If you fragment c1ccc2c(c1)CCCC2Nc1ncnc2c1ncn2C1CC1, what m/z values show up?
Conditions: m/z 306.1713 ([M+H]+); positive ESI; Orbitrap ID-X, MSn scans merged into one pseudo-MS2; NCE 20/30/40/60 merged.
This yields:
41.0386;78 C3H5+
65.0385;144
67.0289;21
91.0541;306 C7H7+
92.0242;46
115.0540;66 C9H7+
116.0619;49 C9H8+
119.0350;81 C5H3N4+
131.0853;253 C10H11+
136.0616;297 C5H6N5+
176.0930;999 C8H10N5+
306.1709;32 C18H20N5+
